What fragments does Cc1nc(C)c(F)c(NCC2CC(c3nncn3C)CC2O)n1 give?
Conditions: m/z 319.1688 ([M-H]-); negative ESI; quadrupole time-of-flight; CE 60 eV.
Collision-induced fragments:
strong (>30%): 140.0629
medium (5-30%): 120.0577 119.0470 119.0498 105.0334
Collision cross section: 174.0
